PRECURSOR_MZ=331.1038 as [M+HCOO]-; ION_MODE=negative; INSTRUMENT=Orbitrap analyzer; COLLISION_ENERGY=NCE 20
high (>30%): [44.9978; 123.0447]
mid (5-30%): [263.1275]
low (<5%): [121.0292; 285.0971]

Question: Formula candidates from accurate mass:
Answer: C13H18O7 (+1.2 ppm), C14H22O2S2 (-1.8 ppm), C11H20F2O4S (+2.0 ppm), C14H17ClF2N2 (+2.7 ppm); 16 CHNOPSFCl formulas within 5 ppm
Question: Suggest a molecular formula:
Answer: C13H18O7
Question: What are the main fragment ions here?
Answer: 123.0447 C7H7O2-, 44.9978 CHO2-
Question: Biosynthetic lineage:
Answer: Shikimates and Phenylpropanoids / Phenolic acids (C6-C1) / Simple phenolic acids
Question: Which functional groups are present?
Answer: alcohol, glycoside, benzene ring
Question: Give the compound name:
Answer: salicin
Question: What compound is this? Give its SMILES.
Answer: OCc1ccccc1OC1OC(CO)C(O)C(O)C1O
Question: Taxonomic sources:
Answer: Salix alba, Salix myrsinifolia, Salix caprea, among others
